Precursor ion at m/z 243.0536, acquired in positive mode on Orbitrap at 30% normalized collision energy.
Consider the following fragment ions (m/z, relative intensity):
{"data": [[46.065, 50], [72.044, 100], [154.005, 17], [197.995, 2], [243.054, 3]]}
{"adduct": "[M+H]+", "formula": "C10H11ClN2O3", "smiles": "CN(C)C(=O)Nc1ccc(C(=O)O)c(Cl)c1"}
